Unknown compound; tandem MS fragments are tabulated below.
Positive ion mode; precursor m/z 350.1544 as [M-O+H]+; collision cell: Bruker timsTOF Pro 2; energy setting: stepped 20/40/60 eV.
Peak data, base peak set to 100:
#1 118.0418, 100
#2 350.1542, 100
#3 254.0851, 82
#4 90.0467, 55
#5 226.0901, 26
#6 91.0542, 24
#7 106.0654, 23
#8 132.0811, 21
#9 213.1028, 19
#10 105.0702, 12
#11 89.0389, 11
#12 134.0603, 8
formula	C17H23N3O4S
name	3-(4-{[1-(butan-2-yl)-5-methyl-1H-pyrazol-3-yl]sulfamoyl}phenyl)propanoic acid
smiles	CCC(C)n1nc(NS(=O)(=O)c2ccc(CCC(=O)O)cc2)cc1C
